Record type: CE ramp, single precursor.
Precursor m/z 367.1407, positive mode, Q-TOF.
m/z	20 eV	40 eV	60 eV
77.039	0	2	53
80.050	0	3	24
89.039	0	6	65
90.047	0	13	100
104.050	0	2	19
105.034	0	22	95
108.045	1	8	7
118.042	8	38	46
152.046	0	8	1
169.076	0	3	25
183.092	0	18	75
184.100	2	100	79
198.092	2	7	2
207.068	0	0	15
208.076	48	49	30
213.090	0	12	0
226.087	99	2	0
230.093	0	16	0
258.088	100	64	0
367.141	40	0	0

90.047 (C7H6+) becomes the base peak at high energy, while 258.088 (C13H12N3O3+) holds that role at low energy.
Identify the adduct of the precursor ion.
[M+H]+
Exercise: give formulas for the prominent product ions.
258.088 C13H12N3O3+, 230.093 C12H12N3O2+, 226.087 C14H12NO2+, 208.076 C14H10NO+, 184.100 C12H12N2+, 183.092 C12H11N2+, 118.042 C6H4N3+, 105.034 C7H5O+
What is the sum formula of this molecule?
C19H18N4O4
Proposed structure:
Oc1ccccc1NC(=O)c1ccc(Cn2nc(C)c([N+](=O)[O-])c2C)cc1
